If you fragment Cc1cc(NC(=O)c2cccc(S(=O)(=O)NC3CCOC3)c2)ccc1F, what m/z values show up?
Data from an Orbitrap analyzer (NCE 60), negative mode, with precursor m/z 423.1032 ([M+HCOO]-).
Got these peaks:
strong (>30%): 150.023
medium (5-30%): 63.962 64.970
weak (<5%): 79.981 116.051 226.055 227.075 228.083
